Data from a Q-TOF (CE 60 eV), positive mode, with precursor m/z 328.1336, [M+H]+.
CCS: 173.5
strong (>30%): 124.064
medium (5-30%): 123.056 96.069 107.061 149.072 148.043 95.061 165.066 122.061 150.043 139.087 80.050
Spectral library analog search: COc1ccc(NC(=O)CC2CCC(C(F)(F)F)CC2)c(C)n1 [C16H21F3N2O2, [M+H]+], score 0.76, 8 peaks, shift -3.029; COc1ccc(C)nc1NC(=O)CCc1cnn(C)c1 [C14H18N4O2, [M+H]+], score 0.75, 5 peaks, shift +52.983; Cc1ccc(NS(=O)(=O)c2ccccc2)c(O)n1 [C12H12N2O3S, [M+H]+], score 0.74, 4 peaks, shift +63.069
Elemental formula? C14H21N3O4S
Determine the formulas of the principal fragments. 165.066 C8H9N2O2+; 149.072 C8H9N2O+; 148.043 C5H10NO2S+; 124.064 C6H8N2O+; 123.056 C6H7N2O+; 107.061 C6H7N2+; 96.069 C5H8N2+; 95.061 C5H7N2+
The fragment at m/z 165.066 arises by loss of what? C6H13NO2S
Proposed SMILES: COc1ccc(NC(=O)CC2CS(=O)(=O)CCN2C)c(C)n1
